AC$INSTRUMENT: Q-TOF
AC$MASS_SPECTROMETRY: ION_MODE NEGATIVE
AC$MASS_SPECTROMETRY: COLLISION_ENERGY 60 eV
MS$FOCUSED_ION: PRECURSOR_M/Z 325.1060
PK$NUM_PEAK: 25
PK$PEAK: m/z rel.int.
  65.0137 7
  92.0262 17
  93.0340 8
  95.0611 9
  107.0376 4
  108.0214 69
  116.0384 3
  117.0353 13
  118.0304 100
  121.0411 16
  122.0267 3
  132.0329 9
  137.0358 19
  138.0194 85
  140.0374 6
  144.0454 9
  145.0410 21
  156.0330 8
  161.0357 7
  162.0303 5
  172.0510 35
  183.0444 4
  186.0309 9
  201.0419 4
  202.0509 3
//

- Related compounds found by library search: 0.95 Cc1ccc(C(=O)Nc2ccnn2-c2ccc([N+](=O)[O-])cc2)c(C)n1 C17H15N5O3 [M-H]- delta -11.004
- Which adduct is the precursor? [M-H]-
- Exact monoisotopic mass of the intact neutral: 326.1127
- Proposed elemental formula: C15H14N6O3
- SMILES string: Cc1c(C(=O)Nc2ccnn2-c2ccc([N+](=O)[O-])cc2)cnn1C
